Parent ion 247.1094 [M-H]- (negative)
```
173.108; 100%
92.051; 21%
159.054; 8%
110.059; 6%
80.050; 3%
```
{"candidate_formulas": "C10H17FN2O4 (-2.3 ppm), C13H16N2O3 (+2.4 ppm), C8H17ClN6O (+5.8 ppm), C8H16F4N2O2 (+7.6 ppm); 11 CHNOPSFCl formulas within 10 ppm", "formula": "C13H16N2O3", "name": "1-(6-methylpyridine-2-carbonyl)piperidine-2-carboxylic acid", "smiles": "Cc1cccc(C(=O)N2CCCCC2C(=O)O)n1", "instrument": "Bruker timsTOF Pro 2", "collision_energy": "40 eV", "ccs": "162.5"}
